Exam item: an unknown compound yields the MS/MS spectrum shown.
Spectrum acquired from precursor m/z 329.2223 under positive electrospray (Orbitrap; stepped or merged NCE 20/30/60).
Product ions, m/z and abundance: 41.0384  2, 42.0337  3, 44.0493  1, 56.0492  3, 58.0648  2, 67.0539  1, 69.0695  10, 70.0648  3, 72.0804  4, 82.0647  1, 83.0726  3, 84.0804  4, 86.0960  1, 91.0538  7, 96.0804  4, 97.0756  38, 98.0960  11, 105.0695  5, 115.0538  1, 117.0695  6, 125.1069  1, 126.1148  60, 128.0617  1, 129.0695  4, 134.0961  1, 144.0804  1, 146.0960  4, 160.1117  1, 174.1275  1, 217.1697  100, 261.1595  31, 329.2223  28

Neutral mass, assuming [M+H]+: 329.2223 - 1.0073 = 328.2150 Da.
11 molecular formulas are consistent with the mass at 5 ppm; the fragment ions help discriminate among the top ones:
C20H28N2O2 -0.2 ppm, 100%
C10H26F2N8O2 +1.1 ppm, 76%
C13H25FN8O +4.5 ppm, 88%
Highest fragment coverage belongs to C20H28N2O2, which deviates by -0.2 ppm and has RDBE 8.
Product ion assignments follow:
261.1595 C15H21N2O2+, loss of C5H8
217.1697 C14H21N2+, loss of C6H8O2
126.1148 C7H14N2+, loss of C13H15O2
98.0960 C6H12N+, loss of C14H17NO2
97.0756 C5H9N2+, loss of C15H20O2
91.0538 C7H7+, loss of C13H22N2O2; benzyl/tropylium
69.0695 C5H9+, loss of C15H20N2O2
Everything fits O=C(OC1CCCC1)N1CCN(C2CC2)CC1Cc1ccccc1, a C20H28N2O2 molecule.
